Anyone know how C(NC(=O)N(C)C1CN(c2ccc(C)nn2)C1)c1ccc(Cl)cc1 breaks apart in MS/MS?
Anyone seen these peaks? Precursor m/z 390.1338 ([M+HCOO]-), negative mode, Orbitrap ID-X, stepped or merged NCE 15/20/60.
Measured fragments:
mz,intensity,formula
44.9977,100,
344.1280,47,C17H19ClN5O-
197.0480,18,C9H10ClN2O-
108.0561,6,C5H6N3-
61.9878,4,
111.0001,4,C6H4Cl-
